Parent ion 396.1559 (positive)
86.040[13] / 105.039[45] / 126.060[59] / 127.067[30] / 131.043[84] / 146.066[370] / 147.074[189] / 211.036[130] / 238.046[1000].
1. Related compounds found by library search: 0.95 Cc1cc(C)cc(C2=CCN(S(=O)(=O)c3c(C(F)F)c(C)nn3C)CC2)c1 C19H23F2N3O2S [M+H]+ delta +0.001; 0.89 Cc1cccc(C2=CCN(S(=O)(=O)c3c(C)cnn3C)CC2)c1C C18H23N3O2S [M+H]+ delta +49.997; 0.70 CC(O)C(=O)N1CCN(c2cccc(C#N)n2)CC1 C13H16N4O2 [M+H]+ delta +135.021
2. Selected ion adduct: [M+H]+
3. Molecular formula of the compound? C19H23F2N3O2S
4. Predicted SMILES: CCc1ccc(C2=CCN(S(=O)(=O)c3c(C(F)F)c(C)nn3C)CC2)cc1
5. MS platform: Bruker timsTOF Pro 2
6. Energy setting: 40 eV
7. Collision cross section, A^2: 189.5
